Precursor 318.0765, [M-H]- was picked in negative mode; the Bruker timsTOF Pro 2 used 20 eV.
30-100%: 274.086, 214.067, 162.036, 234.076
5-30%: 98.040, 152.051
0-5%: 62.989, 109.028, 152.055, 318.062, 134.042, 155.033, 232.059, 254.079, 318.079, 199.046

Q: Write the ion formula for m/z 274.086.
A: C13H12F4NO-
Q: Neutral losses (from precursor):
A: CO2 (carbon dioxide) to 274.086
Q: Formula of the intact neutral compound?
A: C14H13F4NO3
Q: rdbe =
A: 7
Q: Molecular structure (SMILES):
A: O=C(O)C1(C(F)(F)F)CCN(C(=O)c2cccc(F)c2C)C1
